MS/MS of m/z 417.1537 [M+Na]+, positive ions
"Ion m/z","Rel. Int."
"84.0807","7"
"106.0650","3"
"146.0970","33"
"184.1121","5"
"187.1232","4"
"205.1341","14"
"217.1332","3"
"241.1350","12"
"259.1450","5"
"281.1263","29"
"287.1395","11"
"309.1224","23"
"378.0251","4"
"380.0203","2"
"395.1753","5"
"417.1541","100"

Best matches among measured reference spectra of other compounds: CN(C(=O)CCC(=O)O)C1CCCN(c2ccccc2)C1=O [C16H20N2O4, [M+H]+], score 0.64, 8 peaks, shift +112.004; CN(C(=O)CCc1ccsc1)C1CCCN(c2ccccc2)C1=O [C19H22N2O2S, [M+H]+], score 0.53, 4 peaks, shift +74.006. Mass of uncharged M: 394.1641. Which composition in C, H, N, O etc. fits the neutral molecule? C21H22N4O4. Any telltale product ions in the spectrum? 84.0807 = tetrahydropyridinium (piperidine type). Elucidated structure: CN(C(=O)CCc1nc(-c2ccco2)no1)C1CCCN(c2ccccc2)C1=O. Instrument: Bruker timsTOF Pro 2. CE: stepped 20/40/60 eV. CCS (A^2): 189.6.
